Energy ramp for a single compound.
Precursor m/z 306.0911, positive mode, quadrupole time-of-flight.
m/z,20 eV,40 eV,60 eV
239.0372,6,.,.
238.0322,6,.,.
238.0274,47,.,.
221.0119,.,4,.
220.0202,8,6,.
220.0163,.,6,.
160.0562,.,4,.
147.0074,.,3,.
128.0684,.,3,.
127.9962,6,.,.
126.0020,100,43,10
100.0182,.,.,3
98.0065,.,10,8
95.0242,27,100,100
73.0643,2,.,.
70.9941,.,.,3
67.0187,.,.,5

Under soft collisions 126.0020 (C5H4NOS+) leads; under hard collisions 95.0242 (C4H3N2O+) leads.
ADDUCT	[M+H]+
FRAGMENTS	238.0274 C9H8N3O3S+; 126.0020 C5H4NOS+; 95.0242 C4H3N2O+
FORMULA	C14H15N3O3S
NAME	5-(1-cyclopentyl-1H-pyrazole-5-amido)thiophene-3-carboxylic acid
SMILES	O=C(O)c1csc(NC(=O)c2ccnn2C2CCCC2)c1
